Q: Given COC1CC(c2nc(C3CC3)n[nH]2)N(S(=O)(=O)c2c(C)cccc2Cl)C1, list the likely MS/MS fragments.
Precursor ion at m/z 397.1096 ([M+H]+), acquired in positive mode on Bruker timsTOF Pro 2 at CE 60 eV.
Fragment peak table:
dominant (30-100%):
158.072 [C9H8N3+]	125.016 [C7H6Cl+]	110.019 [C6H6S+]	109.011 [C6H5S+]
intermediate (5-30%):
175.099 [C9H11N4+]	160.087 [C9H10N3+]	144.988 [C6H6ClS+]	136.088	131.070	112.008	110.072 [C5H8N3+]	99.000	89.040 [C7H5+]	81.046	73.053
